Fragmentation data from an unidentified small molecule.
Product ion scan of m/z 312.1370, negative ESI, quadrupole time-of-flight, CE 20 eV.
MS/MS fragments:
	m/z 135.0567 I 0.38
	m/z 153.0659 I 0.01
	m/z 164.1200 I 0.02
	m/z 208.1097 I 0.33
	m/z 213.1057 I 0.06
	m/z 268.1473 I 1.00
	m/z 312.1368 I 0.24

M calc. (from [M-H]-): 312.1370 + 1.0073 = 313.1443 Da
formula_candidates=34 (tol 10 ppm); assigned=C14H20FN3O4; error=+1.6 ppm; rdbe=6
Taking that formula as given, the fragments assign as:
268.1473 C13H19FN3O2-, loss of carbon dioxide (CO2)
135.0567 C7H7N2O-, loss of C7H12FNO3
Substructures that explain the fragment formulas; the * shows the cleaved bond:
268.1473 *c1cc(C2CCCN(C(=O)OCCCF)C2)nn1C
Result: 3-{1-[(3-fluoropropoxy)carbonyl]piperidin-3-yl}-1-methyl-1H-pyrazole-5-carboxylic acid | C14H20FN3O4 | Cn1nc(C2CCCN(C(=O)OCCCF)C2)cc1C(=O)O
